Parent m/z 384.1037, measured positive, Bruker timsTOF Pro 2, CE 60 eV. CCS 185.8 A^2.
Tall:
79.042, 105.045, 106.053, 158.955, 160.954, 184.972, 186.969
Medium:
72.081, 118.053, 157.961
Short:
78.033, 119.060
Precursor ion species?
[M+H]+
MONOISOTOPIC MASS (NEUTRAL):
383.0957
Calculated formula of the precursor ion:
C15H23BrN5O2+
The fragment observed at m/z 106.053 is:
C6H6N2+
Anyone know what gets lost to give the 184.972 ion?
C9H17N3O2
Elemental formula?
C15H22BrN5O2
Canonical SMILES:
n1(C2(C(=O)N3CN(CCN(C)C)C(=O)C3C)CC2)cc(Br)cn1
Assigned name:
1-[1-(4-bromo-1H-pyrazol-1-yl)cyclopropanecarbonyl]-3-[2-(dimethylamino)ethyl]-5-methylimidazolidin-4-one
